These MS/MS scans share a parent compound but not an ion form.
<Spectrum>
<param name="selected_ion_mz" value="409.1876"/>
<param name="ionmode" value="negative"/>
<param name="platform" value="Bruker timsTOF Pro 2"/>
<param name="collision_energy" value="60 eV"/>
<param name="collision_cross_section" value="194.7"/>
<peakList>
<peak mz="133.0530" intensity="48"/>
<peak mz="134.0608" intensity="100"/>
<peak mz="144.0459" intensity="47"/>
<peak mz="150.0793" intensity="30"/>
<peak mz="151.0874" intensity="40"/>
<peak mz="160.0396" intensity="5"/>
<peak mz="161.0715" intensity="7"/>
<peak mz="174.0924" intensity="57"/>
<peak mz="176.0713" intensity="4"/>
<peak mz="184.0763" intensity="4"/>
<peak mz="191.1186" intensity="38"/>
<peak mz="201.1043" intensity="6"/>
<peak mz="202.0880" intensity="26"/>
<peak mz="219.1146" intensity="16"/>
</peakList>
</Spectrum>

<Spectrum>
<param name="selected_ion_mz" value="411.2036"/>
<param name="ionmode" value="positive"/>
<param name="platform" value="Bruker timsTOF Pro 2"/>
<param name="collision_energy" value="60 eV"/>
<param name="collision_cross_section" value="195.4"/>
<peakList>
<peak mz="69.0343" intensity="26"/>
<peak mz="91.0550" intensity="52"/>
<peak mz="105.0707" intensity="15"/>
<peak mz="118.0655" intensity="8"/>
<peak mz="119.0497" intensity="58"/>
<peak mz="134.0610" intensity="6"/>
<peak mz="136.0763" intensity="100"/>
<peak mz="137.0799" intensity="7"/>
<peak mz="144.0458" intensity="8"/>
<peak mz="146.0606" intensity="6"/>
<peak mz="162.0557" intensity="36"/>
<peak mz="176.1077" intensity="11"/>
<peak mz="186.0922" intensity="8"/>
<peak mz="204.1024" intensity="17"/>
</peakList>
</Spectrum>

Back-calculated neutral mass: 410.1949 from 409.1876 as [M-H]-; 410.1963 from 411.2036 as [M+H]+.
FORMULA	C22H26N4O4
FRAGMENTS	from the [M-H]- precursor, 191.1186 C11H15N2O-; 174.0924 C11H12NO-; 151.0874 C8H11N2O-; 144.0459 C9H6NO-; 134.0608 C8H8NO-
SMILES	CCC1Oc2cc(C(C)NC(=O)NCc3ccc(CC(N)=O)cc3)ccc2NC1=O
NAME	2-{4-[({[1-(2-ethyl-3-oxo-3,4-dihydro-2H-1,4-benzoxazin-7-yl)ethyl]carbamoyl}amino)methyl]phenyl}acetamide
